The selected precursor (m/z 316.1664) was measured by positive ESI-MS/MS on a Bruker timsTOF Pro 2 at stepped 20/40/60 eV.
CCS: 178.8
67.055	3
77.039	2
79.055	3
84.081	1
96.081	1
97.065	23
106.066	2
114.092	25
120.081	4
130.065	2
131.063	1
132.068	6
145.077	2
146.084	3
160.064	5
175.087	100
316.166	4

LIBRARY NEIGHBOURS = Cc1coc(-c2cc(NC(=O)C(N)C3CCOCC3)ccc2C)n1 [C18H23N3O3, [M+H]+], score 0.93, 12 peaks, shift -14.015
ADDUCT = [M+H]+
FORMULA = C17H21N3O3
SMILES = Cc1ccc(NC(=O)C(N)C2CCOCC2)cc1-c1ncco1
